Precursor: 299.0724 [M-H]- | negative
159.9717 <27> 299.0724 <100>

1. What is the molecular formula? C14H18Cl2N2O
2. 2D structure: CC1CCN(CC(=O)Nc2cc(Cl)cc(Cl)c2)CC1
3. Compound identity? N-(3,5-dichlorophenyl)-2-(4-methylpiperidin-1-yl)acetamide
4. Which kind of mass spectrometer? Orbitrap ID-X
5. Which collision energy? stepped or merged NCE 20/60
